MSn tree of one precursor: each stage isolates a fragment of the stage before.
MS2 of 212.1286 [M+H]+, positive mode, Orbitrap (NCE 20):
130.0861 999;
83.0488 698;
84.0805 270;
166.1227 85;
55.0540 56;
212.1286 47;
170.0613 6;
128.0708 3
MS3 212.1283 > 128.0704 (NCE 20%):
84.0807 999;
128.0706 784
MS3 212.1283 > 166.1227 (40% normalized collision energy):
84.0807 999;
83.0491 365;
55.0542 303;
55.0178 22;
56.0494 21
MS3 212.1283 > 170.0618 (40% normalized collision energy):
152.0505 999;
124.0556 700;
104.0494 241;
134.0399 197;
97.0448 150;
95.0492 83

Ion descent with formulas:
C11H18NO3+ -(C5H8O)-> C6H10NO2+
C11H18NO3+ -(CH2O2)-> C10H16NO+
{"formula": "C11H17NO3", "smiles": "CC1CC1C(=O)N1CCCCC1C(=O)O", "name": "1-(2-methylcyclopropanecarbonyl)piperidine-2-carboxylic acid"}
